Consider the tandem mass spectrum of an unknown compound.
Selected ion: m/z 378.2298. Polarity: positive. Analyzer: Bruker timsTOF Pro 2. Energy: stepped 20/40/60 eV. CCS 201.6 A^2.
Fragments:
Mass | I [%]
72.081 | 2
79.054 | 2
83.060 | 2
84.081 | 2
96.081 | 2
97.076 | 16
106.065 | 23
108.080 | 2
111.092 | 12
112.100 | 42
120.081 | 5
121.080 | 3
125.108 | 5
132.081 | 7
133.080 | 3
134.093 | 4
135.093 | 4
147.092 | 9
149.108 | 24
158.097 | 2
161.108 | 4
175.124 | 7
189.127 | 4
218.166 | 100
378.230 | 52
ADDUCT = [M+H]+
PRECURSOR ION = C22H28N5O+
FORMULA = C22H27N5O
SMILES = C(C)(c1nc(-c2ccc(C)cc2)no1)N1CCN(Cc2ncccc2C)CC1
NAME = 1-{1-[3-(4-methylphenyl)-1,2,4-oxadiazol-5-yl]ethyl}-4-[(3-methylpyridin-2-yl)methyl]piperazine
